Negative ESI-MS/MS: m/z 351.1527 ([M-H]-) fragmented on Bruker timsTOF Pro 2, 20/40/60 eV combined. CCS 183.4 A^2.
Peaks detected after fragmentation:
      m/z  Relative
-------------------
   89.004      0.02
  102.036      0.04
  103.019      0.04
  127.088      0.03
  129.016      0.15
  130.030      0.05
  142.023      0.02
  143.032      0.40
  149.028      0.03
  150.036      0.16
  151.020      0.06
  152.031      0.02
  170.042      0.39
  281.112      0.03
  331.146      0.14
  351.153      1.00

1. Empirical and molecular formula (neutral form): C18H22F2N2O3
2. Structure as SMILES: CCCC(=O)N1CCC(C(=O)NC2COc3cc(F)cc(F)c32)CC1
3. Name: 1-butanoyl-N-(4,6-difluoro-2,3-dihydro-1-benzofuran-3-yl)piperidine-4-carboxamide
